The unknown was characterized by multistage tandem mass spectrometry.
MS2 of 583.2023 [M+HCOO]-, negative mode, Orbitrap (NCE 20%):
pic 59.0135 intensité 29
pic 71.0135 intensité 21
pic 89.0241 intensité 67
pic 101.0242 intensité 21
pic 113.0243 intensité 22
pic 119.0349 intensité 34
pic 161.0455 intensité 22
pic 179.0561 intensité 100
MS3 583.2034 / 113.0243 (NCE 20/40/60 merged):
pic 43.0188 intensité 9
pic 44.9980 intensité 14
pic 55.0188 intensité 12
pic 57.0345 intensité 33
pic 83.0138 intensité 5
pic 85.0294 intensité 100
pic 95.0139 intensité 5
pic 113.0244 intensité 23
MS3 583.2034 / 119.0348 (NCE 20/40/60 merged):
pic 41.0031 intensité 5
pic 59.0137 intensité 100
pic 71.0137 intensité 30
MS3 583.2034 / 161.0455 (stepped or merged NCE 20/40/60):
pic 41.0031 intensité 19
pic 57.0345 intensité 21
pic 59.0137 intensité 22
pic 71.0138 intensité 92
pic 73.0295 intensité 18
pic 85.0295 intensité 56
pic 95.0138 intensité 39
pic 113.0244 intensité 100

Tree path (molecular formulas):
C27H35O14-, minus C22H30O11 gives C5H5O3-
C27H35O14-, minus C23H28O10 gives C4H7O4-
C27H35O14-, minus C21H26O9 gives C6H9O5-
- Give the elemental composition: C26H34O12
- Elucidated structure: COc1ccc(C(OC2OC(CO)C(O)C(O)C2O)C(CO)Oc2ccc(C=CCO)cc2OC)cc1O
